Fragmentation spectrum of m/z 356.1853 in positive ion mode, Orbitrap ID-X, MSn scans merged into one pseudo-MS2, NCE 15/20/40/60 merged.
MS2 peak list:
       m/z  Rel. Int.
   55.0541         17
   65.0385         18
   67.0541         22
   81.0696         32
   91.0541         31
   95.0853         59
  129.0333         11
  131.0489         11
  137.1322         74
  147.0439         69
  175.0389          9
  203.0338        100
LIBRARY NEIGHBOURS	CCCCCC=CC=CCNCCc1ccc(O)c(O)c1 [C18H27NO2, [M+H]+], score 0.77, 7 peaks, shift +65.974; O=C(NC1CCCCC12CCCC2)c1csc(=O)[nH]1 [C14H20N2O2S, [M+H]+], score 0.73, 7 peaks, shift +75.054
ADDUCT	[M+NH4]+
CANDIDATE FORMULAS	C19H24F2OS (-0.4 ppm), C21H22O4 (-1.0 ppm), C16H22F4O3 (+2.9 ppm), C15H28Cl2N2O2 (-3.9 ppm), C18H23FO5 (-4.4 ppm); 29 CHNOPSFCl formulas within 5 ppm
FORMULA	C21H22O4
CLASS	Lipids and lipid-like molecules / Prenol lipids
GROUPS	benzene ring, furan, prenyl
SMILES	CC(C)=CCCC(C)=CCOc1c2occc2cc2ccc(=O)oc12
NAME	8-geranyloxypsoralen
